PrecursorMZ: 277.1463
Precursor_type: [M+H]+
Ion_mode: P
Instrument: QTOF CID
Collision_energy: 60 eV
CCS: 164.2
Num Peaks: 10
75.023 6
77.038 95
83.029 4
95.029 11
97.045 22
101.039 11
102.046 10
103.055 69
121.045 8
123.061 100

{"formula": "C14H17FN4O", "smiles": "CCCc1nc(C(N)=O)nn1Cc1ccc(F)cc1C"}
